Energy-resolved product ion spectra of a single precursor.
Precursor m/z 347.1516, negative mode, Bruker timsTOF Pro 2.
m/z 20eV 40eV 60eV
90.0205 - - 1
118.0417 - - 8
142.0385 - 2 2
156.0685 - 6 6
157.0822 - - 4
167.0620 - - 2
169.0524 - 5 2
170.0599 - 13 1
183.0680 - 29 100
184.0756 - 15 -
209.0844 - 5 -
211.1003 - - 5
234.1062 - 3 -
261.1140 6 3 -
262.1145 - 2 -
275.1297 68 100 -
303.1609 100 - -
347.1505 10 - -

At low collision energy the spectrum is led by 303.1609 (C19H19N4-); at high energy, 183.0680 (C10H7N4-) takes over.
Ionized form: [M-H]-. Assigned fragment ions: 303.1609 C19H19N4-, 275.1297 C17H15N4-, 183.0680 C10H7N4-. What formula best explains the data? C20H20N4O2. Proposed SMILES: CC(C)c1nc(C=Cc2cnn(Cc3ccccc3)c2)ncc1C(=O)O. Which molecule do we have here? 2-[2-(1-benzyl-1H-pyrazol-4-yl)ethenyl]-4-(propan-2-yl)pyrimidine-5-carboxylic acid.
